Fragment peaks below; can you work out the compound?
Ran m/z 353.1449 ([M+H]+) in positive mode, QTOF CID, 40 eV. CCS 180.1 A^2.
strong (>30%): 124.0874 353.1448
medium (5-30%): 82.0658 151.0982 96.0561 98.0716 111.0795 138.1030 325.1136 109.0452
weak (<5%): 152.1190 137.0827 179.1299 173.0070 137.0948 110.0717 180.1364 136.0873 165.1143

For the [M+H]+ case the neutral comes to 353.1449 - 1.0073 = 352.1376 Da.
Accurate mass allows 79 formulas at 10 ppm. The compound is C16H21FN4O2S (+2.0 ppm, 8 rings plus double bonds).
Candidate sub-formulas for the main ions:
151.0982 C7H11N4+, loss of C9H11FO2S
124.0874 C6H10N3+, loss of C10H12FNO2S
98.0716 C4H8N3+, loss of C12H14FNO2S
96.0561 C4H6N3+, loss of C12H16FNO2S
82.0658 C5H8N+, loss of C11H14FN3O2S
Candidate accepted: CCn1cnnc1C1CCN(S(=O)(=O)c2ccc(C)c(F)c2)CC1, C16H21FN4O2S.
